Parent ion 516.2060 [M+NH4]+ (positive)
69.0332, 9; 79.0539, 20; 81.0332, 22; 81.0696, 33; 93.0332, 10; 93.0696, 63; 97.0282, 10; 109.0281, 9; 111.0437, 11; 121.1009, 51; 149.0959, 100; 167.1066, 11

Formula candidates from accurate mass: C14H27ClF4N8O5 (-1.5 ppm), C22H32Cl2N6OS (-2.7 ppm), C23H30O12 (-3.1 ppm), C21H30ClF3N2O6 (-4.6 ppm); 200 CHNOPSFCl formulas within 5 ppm
What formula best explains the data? C23H30O12
Assign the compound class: Lipids and lipid-like molecules / Saccharolipids
Which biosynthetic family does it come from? Shikimates and Phenylpropanoids / Phenolic acids (C6-C1)
Structure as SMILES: CC(C)(O)C1CC=C(C(=O)OCC2OC(Oc3c(O)cc(C(=O)O)cc3O)C(O)C(O)C2O)CC1
Typical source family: Myrtaceae
Which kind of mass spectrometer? Orbitrap ID-X
Energy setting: 60% (normalized)
